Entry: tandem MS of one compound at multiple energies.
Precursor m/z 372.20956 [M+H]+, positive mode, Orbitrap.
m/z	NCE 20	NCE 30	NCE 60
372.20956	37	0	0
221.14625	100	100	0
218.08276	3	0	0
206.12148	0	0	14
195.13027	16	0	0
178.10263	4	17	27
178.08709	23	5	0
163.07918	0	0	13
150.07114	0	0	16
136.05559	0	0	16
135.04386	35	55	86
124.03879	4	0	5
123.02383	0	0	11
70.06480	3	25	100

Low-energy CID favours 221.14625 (C13H18FN2+), whereas high-energy CID favours 70.06480 (C4H8N+).
What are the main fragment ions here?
221.14625 C13H18FN2+; 206.12148 C12H15FN2+; 195.13027 C11H16FN2+; 178.10263 C11H13FN+; 178.08709 C10H12NO2+; 163.07918 C10H10FN+; 150.07114 C9H9FN+; 136.05559 C8H7FN+
Which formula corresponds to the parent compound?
C21H26FN3O2
Resolved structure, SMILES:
COc1ccccc1C(=O)NC(C)c1cc(F)ccc1N1CCN(C)CC1
